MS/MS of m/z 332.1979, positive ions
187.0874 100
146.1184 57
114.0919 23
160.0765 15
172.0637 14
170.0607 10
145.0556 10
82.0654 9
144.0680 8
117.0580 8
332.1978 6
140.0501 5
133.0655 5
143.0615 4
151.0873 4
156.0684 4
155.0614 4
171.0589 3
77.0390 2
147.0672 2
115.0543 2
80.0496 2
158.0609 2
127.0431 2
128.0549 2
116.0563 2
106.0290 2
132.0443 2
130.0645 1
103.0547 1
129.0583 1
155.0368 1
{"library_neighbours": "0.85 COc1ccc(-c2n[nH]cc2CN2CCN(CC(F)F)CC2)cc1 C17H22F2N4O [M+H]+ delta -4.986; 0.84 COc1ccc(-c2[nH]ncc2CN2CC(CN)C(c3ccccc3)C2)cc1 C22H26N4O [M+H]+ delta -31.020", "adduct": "[M+H]+", "candidate_formulas": "C13H28F3N3OS (+0.3 ppm), C18H25N3O3 (+3.1 ppm), C13H26ClN7O (+5.7 ppm); 24 CHNOPSFCl formulas within 10 ppm", "formula": "C18H25N3O3", "fragments": "187.0874 C11H11N2O+; 146.1184 C7H16NO2+; 114.0919 C6H12NO+", "rdbe": "8", "smiles": "COCC1CC(OC)CN1Cc1c[nH]nc1-c1ccc(OC)cc1", "name": "4-{[(2S,4S)-4-methoxy-2-(methoxymethyl)pyrrolidin-1-yl]methyl}-3-(4-methoxyphenyl)-1H-pyrazole", "instrument": "Bruker timsTOF Pro 2", "collision_energy": "stepped 20/40/60 eV", "ccs": "175.1"}
